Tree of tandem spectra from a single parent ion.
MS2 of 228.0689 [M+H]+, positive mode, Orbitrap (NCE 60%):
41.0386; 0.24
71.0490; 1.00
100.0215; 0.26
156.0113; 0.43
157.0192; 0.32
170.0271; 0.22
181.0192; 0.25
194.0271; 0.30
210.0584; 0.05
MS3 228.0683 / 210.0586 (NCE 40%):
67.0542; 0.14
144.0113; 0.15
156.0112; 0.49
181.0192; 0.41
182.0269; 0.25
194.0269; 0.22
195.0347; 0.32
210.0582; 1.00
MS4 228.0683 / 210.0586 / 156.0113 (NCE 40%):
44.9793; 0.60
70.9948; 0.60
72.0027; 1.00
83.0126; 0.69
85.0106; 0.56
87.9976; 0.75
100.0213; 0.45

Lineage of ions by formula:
C10H14NO3S+, minus H2O gives C10H12NO2S+, minus C4H6 gives C6H6NO2S+
formula: C10H13NO3S
smiles: Cc1nc(C2CCCOC2)sc1C(=O)O
